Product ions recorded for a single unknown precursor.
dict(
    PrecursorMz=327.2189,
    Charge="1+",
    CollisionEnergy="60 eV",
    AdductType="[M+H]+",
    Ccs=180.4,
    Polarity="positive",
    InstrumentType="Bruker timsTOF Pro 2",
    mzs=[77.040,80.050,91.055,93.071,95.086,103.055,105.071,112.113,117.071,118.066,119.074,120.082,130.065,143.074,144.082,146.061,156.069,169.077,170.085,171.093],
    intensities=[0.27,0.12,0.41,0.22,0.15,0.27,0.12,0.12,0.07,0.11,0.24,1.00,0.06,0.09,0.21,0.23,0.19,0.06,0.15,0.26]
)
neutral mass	326.2107
precursor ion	C19H27N4O+
fragments	171.093 C11H11N2+; 120.082 C8H10N+; 103.055 C8H7+; 91.055 C7H7+; 77.040 C6H5+
diagnostic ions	91.055 = benzyl/tropylium, 77.040 = phenyl
formula	C19H26N4O
rdbe	9
groups	urea, benzene ring, pyrazole
smiles	CC1(C)CCCC1NC(=O)NCc1cccc(Cn2cccn2)c1
